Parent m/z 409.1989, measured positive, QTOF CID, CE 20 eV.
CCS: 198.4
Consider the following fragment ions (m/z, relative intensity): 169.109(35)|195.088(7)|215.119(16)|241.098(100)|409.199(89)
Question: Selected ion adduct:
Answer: [M+H]+
Question: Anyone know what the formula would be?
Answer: C21H24N6O3
Question: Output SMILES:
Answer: Cc1ccc(Oc2ccc(NC(=O)N3CCC(c4nc(=O)[nH][nH]4)CC3)cn2)cc1C
